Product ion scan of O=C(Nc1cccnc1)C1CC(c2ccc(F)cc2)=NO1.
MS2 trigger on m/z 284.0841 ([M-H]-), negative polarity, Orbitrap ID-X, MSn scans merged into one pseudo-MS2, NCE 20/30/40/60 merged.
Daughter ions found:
strong (>30%): 93.0457
medium (5-30%): 66.0348 100.0192
weak (<5%): 43.0184 50.0035 120.0254 164.0514
